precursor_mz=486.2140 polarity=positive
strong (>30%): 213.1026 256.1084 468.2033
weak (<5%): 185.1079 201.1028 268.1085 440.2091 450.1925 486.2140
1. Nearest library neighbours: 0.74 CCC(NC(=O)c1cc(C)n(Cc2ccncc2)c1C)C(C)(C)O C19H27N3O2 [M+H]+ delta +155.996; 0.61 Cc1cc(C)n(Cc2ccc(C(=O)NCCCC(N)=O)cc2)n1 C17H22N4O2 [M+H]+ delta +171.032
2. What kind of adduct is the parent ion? [M+H-H2O]+
3. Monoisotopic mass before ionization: 503.2169
4. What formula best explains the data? C27H29N5O5
5. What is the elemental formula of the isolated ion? C27H28N5O4+
6. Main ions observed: 468.2033 C27H26N5O3+, 256.1084 C14H14N3O2+, 213.1026 C13H13N2O+
7. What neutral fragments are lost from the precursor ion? H2O (water) to 468.2033
8. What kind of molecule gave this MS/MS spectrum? Benzodiazines
9. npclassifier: Alkaloids; Anthranilic acid alkaloids
10. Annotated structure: CC(C)C1(O)NC(=O)C(CC2(O)c3ccccc3N3C(=O)C(C)(C)NC32)n2c1nc1ccccc1c2=O
11. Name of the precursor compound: Scequinadoline I
12. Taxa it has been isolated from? Pseudallescheria boydii
13. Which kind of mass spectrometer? Orbitrap ID-X
14. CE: 20% (normalized)
